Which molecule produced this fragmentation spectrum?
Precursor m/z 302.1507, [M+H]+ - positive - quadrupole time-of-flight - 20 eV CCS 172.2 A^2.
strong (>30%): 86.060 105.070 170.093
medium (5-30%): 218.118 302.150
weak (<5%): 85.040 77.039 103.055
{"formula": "C16H19N3O3", "groups": "amide, benzene ring, morpholine", "smiles": "C1COCC(c2nc(C)no2)N1C(=O)Cc1cccc(C)c1", "name": "1-[3-(3-methyl-1,2,4-oxadiazol-5-yl)morpholin-4-yl]-2-(3-methylphenyl)ethan-1-one"}
